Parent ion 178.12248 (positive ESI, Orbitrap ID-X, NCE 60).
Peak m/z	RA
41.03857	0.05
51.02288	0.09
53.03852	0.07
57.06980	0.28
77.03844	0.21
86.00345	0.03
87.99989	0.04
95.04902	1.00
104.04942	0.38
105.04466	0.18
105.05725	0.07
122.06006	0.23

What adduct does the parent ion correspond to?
[M+H]+
Exact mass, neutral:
177.1154
Calculated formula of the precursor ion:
C11H16NO+
What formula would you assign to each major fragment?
122.06006 C7H8NO+, 104.04942 C7H6N+, 57.06980 C4H9+
Peak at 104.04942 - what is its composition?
C7H6N+
Losses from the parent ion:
C4H8 (butene) to 122.06006
Signature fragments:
77.03844 = phenyl; 57.06980 = butyl cation
Formula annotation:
C11H15NO
Rings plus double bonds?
5
Functional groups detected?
benzene ring
What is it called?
n-tert-butyl-alpha-phenylnitrone
Putative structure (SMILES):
c1ccccc1C=[N+]([O-])C(C)(C)C
